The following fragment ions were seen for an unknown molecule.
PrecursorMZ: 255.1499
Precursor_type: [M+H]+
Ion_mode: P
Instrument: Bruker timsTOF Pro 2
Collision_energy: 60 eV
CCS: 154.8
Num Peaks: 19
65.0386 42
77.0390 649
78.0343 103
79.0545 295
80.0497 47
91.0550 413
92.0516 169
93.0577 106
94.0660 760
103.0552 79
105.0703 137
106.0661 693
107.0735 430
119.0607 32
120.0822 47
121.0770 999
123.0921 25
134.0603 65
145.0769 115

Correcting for [M+H]+, the parent compound comes out at 255.1499 - 1.0073 = 254.1426 Da.
Accurate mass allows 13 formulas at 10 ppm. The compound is C16H18N2O (+2.8 ppm, 9 rings plus double bonds).
Identify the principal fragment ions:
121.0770 C7H9N2+, loss of C9H10O
107.0735 C7H9N+, loss of C9H10NO
106.0661 C7H8N+, loss of C9H11NO
105.0703 C8H9+, loss of C8H10N2O
94.0660 C6H8N+, loss of C10H11NO
92.0516 C6H6N+, loss of C10H13NO
91.0550 C7H7+, loss of C9H12N2O; benzyl/tropylium
79.0545 C6H7+, loss of C10H12N2O
77.0390 C6H5+, loss of C10H14N2O; phenyl
Proposed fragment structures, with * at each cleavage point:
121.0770 *NCc1ccc(C)nc1
107.0735 *Cc1ccc(C)nc1
106.0661 *Cc1ccc(C)nc1
105.0703 *CCc1ccccc1
Annotation: Cc1ccc(CNC(=O)CCc2ccccc2)cn1, C16H18N2O
